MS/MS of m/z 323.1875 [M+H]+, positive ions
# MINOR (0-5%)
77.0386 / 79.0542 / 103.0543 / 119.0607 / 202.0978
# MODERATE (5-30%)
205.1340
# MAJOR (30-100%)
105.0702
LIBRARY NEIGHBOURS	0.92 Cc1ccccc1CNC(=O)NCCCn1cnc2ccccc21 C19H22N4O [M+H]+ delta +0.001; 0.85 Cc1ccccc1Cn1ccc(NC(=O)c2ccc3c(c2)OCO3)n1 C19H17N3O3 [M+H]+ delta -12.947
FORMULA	C19H22N4O
GROUPS	urea, benzene ring, imidazole
SMILES	Cc1cccc(CNC(=O)NCCCn2cnc3ccccc32)c1
INSTRUMENT	Bruker timsTOF Pro 2
COLLISION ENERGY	40 eV
CCS	173.0
